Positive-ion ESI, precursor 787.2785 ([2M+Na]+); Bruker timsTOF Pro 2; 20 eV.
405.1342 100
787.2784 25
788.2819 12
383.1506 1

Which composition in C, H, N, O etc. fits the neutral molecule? C20H19FN4O3.
